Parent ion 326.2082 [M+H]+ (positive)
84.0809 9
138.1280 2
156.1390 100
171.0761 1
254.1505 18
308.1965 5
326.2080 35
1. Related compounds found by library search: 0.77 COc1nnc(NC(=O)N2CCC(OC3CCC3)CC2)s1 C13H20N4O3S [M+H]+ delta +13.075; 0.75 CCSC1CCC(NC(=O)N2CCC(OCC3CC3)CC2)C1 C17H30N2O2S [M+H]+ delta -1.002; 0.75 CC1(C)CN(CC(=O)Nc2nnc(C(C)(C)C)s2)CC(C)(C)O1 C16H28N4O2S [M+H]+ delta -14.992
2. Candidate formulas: C16H27N3O4 (+2.4 ppm), C19H26F3N (-2.5 ppm), C14H24FN7O (-5.3 ppm), C10H28N7O3P (+5.5 ppm), C16H27F4NO (-6.0 ppm); 22 CHNOPSFCl formulas within 10 ppm
3. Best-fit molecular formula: C16H27N3O4
4. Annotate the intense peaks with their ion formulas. 308.1965 C16H26N3O3+; 254.1505 C12H20N3O3+; 156.1390 C9H18NO+; 84.0809 C5H10N+
5. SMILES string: COC1(c2nnc(CN3CC(C)(C)OC(C)(C)C3)o2)CCOC1
6. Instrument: Bruker timsTOF Pro 2
7. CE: 20 eV
8. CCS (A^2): 184.4
